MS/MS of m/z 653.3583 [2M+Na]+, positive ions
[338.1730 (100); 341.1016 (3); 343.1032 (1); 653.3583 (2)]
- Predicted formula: C19H25NO3
- Instrument: Bruker timsTOF Pro 2
- Which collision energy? stepped 20/40/60 eV
- CCS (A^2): 249.6
